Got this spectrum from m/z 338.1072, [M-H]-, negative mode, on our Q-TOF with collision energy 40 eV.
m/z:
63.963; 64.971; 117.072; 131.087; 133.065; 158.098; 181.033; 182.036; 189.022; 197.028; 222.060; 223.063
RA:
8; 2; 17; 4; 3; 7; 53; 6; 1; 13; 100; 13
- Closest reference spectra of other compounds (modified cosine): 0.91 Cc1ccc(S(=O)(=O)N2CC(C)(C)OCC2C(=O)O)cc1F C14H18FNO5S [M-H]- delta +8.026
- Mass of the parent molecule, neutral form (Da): 339.1140
- Formulas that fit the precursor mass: C15H19FN3O3P (-1.0 ppm), C16H21NO5S (+1.3 ppm), C14H24ClFNO3P (-6.4 ppm), C16H18FNO6 (+7.8 ppm); 64 CHNOPSFCl formulas within 10 ppm
- Which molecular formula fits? C16H21NO5S
- Peak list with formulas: 222.060 C11H12NO2S-; 181.033 C9H9O2S-; 117.072 C9H9-; 63.963 O2S-
- Functional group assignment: carboxylic acid; sulfonamide; benzene ring; morpholine
- Compound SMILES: CC1(C)CN(S(=O)(=O)c2ccc(C3CC3)cc2)C(C(=O)O)CO1
